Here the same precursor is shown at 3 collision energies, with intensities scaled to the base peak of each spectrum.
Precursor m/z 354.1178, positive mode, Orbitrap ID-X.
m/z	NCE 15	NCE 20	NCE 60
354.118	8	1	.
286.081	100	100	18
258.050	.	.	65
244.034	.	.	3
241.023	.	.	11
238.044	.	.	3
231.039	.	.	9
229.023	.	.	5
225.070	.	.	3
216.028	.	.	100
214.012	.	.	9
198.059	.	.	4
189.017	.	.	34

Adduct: [M+H]+. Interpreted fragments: 286.081 C15H13FN3S+; 258.050 C13H9FN3S+; 241.023 C13H6FN2S+. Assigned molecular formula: C18H16FN5S. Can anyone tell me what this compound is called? 5-(4-fluorophenyl)-N-[3-(1H-imidazol-1-yl)propyl]thieno[2,3-d]pyrimidin-4-amine. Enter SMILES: Fc1ccc(-c2csc3ncnc(NCCCn4ccnc4)c23)cc1.
